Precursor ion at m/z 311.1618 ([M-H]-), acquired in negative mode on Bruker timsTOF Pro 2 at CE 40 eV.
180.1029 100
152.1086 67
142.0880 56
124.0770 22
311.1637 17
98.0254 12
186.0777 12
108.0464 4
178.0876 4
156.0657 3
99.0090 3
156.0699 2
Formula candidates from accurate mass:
C15H24N2O5 (+1.8 ppm), C13H26F2N2O2S (+2.5 ppm), C16H20N6O (-2.5 ppm); 28 CHNOPSFCl formulas within 10 ppm
Chemical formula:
C15H24N2O5
Key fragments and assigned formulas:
180.1029 C10H14NO2-, 178.0876 C10H12NO2-, 156.0657 C7H10NO3-, 152.1086 C9H14NO-, 142.0880 C7H12NO2-, 124.0770 C7H10NO-, 108.0464 C6H6NO-, 98.0254 C4H4NO2-
Inferred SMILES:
COCCN1CC(C(=O)NC2CCC(C(=O)O)CC2)CC1=O
